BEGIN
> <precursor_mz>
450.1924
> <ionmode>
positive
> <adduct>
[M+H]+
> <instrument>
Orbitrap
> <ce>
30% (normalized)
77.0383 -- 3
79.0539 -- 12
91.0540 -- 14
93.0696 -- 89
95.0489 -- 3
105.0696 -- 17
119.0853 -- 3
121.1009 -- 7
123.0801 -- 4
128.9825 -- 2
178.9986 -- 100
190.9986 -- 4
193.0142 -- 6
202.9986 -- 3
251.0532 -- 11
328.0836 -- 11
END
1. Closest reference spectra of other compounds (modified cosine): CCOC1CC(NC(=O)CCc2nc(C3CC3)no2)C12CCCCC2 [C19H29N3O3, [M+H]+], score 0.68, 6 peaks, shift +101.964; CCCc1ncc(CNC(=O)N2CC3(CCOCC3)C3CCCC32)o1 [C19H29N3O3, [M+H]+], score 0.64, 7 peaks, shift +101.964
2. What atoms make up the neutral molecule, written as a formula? C27H31NOS2
3. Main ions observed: 178.9986 C9H7S2+, 105.0696 C8H9+, 93.0696 C7H9+
4. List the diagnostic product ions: 91.0540 = benzyl/tropylium; 77.0383 = phenyl
5. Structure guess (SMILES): CCN(CC=CC#CC(C)(C)C)Cc1cccc(OCc2cc(-c3ccsc3)cs2)c1
